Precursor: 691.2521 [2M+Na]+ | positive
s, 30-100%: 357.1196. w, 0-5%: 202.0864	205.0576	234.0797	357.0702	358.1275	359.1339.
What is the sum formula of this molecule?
C15H18F4N2O2
Which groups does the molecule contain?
amide; benzene ring; trifluoromethyl; aryl fluoride
Canonical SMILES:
N(C(=O)c1cc(C(F)(F)F)ccc1F)C(C)(CC(C)C)C(N)=O
Proposed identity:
2-{[2-fluoro-5-(trifluoromethyl)phenyl]formamido}-2,4-dimethylpentanamide
Which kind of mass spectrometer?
Bruker timsTOF Pro 2
Energy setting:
60 eV
CCS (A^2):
246.4
